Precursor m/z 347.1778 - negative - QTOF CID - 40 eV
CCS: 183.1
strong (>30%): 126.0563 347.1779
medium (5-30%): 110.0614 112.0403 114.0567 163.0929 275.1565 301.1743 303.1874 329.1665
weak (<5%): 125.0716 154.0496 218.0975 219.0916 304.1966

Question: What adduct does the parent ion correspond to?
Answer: [M-H]-
Question: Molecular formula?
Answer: C19H25FN2O3
Question: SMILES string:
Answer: C1CCC(C(=O)O)N1CC(=O)NCC1(c2ccc(F)cc2)CCCC1
